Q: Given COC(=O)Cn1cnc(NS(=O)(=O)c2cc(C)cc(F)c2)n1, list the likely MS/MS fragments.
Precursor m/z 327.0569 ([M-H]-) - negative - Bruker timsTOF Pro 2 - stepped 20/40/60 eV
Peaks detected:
high (30-100%): 173.008 [C7H6FO2S-],327.058 [C12H12FN4O4S-] | mid (5-30%): 109.046 [C7H6F-],190.067,213.015,254.029 | low (0-5%): 89.040 [C7H5-],125.040,149.052,189.058,203.074,267.036 [C10H8FN4O2S-]
Ion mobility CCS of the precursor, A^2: 171.8
